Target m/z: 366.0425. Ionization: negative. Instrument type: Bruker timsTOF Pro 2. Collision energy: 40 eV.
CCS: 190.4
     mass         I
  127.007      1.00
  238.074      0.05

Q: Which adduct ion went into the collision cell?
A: [M-H]-
Q: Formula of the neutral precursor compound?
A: C16H15Cl2N3O3
Q: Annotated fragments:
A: 238.074 C11H13ClN3O-, 127.007 C5H4ClN2-
Q: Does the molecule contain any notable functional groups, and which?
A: amide, pyridine, piperidine, furan, aryl chloride
Q: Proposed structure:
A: N(C(=O)C1CCN(C(=O)c2ccc(Cl)o2)CC1)c1ccc(Cl)cn1
